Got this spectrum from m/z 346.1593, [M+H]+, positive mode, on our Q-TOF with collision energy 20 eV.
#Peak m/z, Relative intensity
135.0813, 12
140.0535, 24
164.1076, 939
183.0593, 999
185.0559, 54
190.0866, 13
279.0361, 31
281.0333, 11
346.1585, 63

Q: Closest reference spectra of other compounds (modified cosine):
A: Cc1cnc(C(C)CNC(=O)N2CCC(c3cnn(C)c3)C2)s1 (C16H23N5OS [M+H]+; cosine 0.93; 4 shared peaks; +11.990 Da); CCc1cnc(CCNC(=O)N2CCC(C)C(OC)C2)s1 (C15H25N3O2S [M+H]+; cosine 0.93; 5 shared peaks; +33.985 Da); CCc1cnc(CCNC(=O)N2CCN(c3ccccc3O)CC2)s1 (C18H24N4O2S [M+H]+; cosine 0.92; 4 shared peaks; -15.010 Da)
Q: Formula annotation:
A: C18H23N3O2S
Q: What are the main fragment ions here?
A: 183.0593 C8H11N2OS+; 164.1076 C10H14NO+
Q: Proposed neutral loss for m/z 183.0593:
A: C10H13NO
Q: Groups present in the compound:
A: methoxy; urea; benzene ring; thiazole
Q: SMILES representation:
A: CCc1cnc(CCNC(=O)N2CCc3c(cccc3OC)C2)s1
